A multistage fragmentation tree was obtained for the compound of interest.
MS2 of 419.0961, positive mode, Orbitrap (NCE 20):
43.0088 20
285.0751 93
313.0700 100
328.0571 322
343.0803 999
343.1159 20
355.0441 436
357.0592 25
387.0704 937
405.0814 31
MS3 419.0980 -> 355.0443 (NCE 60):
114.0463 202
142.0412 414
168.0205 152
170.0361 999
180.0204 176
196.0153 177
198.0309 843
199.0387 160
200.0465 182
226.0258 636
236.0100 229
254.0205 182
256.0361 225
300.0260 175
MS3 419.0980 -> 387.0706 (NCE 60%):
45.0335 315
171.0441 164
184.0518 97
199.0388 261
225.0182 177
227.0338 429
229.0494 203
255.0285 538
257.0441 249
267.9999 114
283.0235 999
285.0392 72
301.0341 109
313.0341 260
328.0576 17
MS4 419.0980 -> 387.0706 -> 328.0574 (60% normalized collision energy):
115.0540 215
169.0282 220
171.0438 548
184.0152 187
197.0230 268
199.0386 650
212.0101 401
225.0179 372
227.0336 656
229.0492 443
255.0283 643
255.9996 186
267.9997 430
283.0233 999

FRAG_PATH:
C20H19O10+ -(C2H8O2)-> C18H11O8+
C20H19O10+ -(CH4O)-> C19H15O9+ -(C2H3O2)-> C17H12O7+
Identify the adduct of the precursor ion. [M+H]+
Proposed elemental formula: C20H18O10
Which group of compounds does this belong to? Phenylpropanoids and polyketides > Tannins > Hydrolyzable tannins
Annotated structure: COC(=O)c1cc(OC)c2c(c1-c1c(C(=O)OC)cc(OC)c3c1OCO3)OCO2
Identity: Bifendate
